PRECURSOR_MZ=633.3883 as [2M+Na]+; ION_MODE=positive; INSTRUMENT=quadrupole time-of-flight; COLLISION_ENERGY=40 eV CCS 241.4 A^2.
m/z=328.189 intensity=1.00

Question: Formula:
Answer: C18H27NO3
Question: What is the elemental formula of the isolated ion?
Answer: C36H54N2NaO6+
Question: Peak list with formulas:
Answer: 328.189 C18H27NNaO3+
